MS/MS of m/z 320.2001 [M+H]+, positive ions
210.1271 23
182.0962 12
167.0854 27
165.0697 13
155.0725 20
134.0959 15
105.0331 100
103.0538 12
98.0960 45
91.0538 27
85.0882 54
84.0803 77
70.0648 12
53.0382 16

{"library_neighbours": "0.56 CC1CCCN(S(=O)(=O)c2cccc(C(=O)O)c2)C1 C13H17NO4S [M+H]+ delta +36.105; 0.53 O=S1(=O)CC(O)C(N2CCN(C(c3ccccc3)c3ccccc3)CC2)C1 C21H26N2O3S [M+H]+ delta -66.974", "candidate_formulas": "C14H29N3O3S (-0.4 ppm), C22H25NO (-2.5 ppm), C16H30ClNO3 (+4.4 ppm); 10 CHNOPSFCl formulas within 5 ppm", "formula": "C22H25NO", "diagnostic_ions": "84.0803 = tetrahydropyridinium (piperidine type)", "smiles": "c1ccccc1C(O)(CC#CCN1CCCCC1)c1ccccc1", "instrument": "Orbitrap ID-X", "collision_energy": "60% (normalized)"}
